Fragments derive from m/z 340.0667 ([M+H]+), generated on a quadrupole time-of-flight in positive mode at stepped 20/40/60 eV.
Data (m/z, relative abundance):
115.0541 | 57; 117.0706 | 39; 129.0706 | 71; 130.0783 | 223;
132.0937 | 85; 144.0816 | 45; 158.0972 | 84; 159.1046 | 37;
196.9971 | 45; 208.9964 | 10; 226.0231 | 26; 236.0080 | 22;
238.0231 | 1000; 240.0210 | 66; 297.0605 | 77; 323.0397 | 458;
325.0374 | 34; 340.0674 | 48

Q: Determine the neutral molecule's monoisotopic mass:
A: 339.0582
Q: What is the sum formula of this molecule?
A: C14H18BrN3O2
Q: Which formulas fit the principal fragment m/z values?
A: 323.0397 C14H16BrN2O2+, 297.0605 C13H18BrN2O+, 238.0231 C11H13BrN+, 158.0972 C11H12N+, 132.0937 C10H12+, 130.0783 C10H10+, 129.0706 C10H9+, 115.0541 C9H7+
Q: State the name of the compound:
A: [3-(5-bromo-7-methyl-1,2,3,4-tetrahydroisoquinolin-2-yl)propanoyl]urea
Q: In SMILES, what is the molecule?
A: c1c(C)cc(Br)c2c1CN(CCC(=O)NC(N)=O)CC2
